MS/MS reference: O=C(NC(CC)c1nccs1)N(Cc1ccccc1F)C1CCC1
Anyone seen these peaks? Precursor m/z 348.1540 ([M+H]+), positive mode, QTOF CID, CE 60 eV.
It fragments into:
+++ > 30 %: m/z 109.045, 126.038
++ 5–30 %: m/z 83.030, 98.006
CCS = 178.2
